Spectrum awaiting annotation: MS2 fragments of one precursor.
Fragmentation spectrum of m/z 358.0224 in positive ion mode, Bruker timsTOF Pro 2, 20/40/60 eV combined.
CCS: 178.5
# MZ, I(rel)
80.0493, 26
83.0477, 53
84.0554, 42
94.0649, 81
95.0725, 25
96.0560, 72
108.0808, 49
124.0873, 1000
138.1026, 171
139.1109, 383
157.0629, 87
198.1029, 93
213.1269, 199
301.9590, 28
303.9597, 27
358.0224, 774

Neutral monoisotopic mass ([M+H]+): 358.0224 - 1.0073 = 357.0151 Da
Allowing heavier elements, C13H16BrN3O2S fits at +1.3 ppm (RDBE 7).
Proposed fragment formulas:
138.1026 C7H12N3+, loss of C6H5BrO2S
124.0873 C6H10N3+, loss of C7H7BrO2S
108.0808 C7H10N+, loss of C6H7BrN2O2S
94.0649 C6H8N+, loss of C7H9BrN2O2S
84.0554 C3H6N3+, loss of C10H11BrO2S
Annotated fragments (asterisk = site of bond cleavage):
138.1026 *Nc1cc(C(C)(C)C)n[nH]1
84.0554 *Nc1cc(*)n[nH]1
Top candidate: 4-bromo-N-(3-tert-butyl-1H-pyrazol-5-yl)benzene-1-sulfonamide, C13H16BrN3O2S, SMILES c1c(C(C)(C)C)n[nH]c1NS(=O)(=O)c1ccc(Br)cc1
